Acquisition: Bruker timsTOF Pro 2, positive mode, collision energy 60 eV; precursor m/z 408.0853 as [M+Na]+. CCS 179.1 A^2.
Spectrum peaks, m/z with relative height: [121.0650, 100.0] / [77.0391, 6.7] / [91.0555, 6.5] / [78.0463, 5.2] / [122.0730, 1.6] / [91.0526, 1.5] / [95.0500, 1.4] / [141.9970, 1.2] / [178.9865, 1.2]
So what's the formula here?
C18H18F3NO3S
Putative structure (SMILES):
COc1ccc(CN(C2CC2)S(=O)(=O)c2ccccc2C(F)(F)F)cc1
Can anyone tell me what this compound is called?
N-cyclopropyl-N-[(4-methoxyphenyl)methyl]-2-(trifluoromethyl)benzene-1-sulfonamide
